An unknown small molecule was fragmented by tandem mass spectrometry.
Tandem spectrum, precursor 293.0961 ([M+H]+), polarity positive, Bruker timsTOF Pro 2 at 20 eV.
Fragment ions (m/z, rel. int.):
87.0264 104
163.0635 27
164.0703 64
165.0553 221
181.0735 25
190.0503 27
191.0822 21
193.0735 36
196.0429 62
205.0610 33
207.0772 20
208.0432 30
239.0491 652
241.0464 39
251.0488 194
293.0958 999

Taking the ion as [M+H]+, the neutral mass is 293.0961 - 1.0073 = 292.0888 Da.
At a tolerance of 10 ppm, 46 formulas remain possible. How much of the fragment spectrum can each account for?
C6H18ClFN6O2S +1.3 ppm, 95%
C14H16N2O3S +2.3 ppm, 98%
C9H17ClN6OS +5.2 ppm, 98%
C8H17N6O2PS +5.8 ppm, 98%
Tie-break: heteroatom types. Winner C14H16N2O3S (+2.3 ppm, RDBE 8); runner-up C9H17ClN6OS needs more element kinds.
Assign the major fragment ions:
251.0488 C11H11N2O3S+, loss of C3H6
239.0491 C10H11N2O3S+, loss of C4H6
205.0610 C10H9N2O3+, loss of C4H8S
87.0264 C4H7S+, loss of C10H10N2O3
The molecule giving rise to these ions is COc1cc(OC)cc(-c2nnc(SC3CCC3)o2)c1 (C14H16N2O3S).
